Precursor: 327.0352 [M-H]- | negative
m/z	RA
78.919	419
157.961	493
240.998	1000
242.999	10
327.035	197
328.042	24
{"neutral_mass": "328.0423", "formula": "C13H17BrN2O3", "fragments": "240.998 C9H10BrN2O-; 157.961 C5H5BrN-; 78.919 Br-", "smiles": "CC(CN(C(=O)c1cc(Br)cn1C)C1CC1)C(=O)O", "name": "3-[1-(4-bromo-1-methyl-1H-pyrrol-2-yl)-N-cyclopropylformamido]-2-methylpropanoic acid", "instrument": "Bruker timsTOF Pro 2", "collision_energy": "stepped 20/40/60 eV", "ccs": "178.3"}
